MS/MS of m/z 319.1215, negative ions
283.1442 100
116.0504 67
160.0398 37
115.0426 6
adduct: [M+Cl]-
candidate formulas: C14H24ClF3 (+0.8 ppm), C9H24N4O4S (+1.0 ppm), C17H20N2O2 (-1.3 ppm), C12H20F4N2O (+3.2 ppm), C10H20N8S (-3.7 ppm); 12 CHNOPSFCl formulas within 5 ppm
formula: C17H20N2O2
class: Indolecarboxylic acids and derivatives
smiles: CN1C2CCC1CC(OC(=O)c1c[nH]c3ccccc13)C2
name: tropisetron
instrument: Orbitrap ID-X, MSn scans merged into one pseudo-MS2
collision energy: stepped or merged NCE 15/20/40/60
